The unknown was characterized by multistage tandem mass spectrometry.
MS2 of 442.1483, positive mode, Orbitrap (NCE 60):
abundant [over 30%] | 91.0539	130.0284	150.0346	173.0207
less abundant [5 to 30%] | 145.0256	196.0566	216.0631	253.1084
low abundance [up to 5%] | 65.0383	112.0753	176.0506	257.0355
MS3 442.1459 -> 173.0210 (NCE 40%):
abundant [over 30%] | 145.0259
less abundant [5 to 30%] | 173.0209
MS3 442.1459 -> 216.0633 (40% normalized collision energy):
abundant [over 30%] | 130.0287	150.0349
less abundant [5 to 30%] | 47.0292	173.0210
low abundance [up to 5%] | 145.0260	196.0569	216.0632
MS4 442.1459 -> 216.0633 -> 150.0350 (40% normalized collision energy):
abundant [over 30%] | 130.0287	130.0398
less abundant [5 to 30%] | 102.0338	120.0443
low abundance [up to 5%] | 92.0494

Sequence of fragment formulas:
C22H19F3N5O2+ -(C14H15N5O)-> C8H4F3O+
C22H19F3N5O2+ -(C12H10N4O)-> C10H9F3NO+ -(C2H4F2)-> C8H5FNO+
{"adduct": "[M+H]+", "formula": "C22H18F3N5O2", "smiles": "O=C(NCCn1ncc2c(=O)n(Cc3ccccc3)cnc21)c1ccccc1C(F)(F)F"}
